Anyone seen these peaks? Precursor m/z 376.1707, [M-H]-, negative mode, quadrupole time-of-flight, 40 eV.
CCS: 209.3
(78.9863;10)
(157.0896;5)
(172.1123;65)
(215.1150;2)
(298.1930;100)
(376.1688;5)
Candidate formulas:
C19H27N3O3S (+1.8 ppm), C17H29FNO5P (+3.3 ppm), C16H31ClF3NOS (+3.4 ppm), C15H31Cl2F2N3O (-8.6 ppm), C16H29ClFN5S (-9.7 ppm); 70 CHNOPSFCl formulas within 10 ppm
Determine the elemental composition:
C19H27N3O3S
Which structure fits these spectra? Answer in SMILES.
CC(C)(C)c1ccc2cc(C(=O)NC3CCCN(S(C)(=O)=O)C3)[nH]c2c1
Record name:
6-tert-butyl-N-(1-methanesulfonylpiperidin-3-yl)-1H-indole-2-carboxamide
